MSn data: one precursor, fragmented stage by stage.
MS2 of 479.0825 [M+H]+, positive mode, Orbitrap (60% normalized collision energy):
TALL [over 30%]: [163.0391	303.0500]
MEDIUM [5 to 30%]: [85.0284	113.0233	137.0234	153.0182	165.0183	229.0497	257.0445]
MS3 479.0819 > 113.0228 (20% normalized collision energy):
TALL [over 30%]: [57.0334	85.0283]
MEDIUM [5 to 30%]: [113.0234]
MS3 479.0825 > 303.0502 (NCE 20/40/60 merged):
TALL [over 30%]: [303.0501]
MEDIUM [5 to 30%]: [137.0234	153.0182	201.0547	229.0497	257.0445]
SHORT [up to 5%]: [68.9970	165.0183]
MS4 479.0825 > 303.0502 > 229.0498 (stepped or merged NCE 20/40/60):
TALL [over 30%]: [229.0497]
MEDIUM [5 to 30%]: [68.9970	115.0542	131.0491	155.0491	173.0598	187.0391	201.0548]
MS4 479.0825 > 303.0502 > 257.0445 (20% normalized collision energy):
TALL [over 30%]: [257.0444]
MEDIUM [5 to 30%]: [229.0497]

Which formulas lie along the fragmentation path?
C21H19O13+ -(C16H14O10)-> C5H5O3+
C21H19O13+ -(C6H8O6)-> C15H11O7+ -(CH2O2)-> C14H9O5+
1. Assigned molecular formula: C21H18O13
2. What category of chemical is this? Flavonoid glycosides
3. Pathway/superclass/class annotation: Shikimates and Phenylpropanoids; Flavonoids; Flavonols
4. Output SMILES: O=C(O)C1OC(Oc2c(-c3ccc(O)c(O)c3)oc3cc(O)cc(O)c3c2=O)C(O)C(O)C1O
5. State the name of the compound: quercetin 3-O-glucuronide
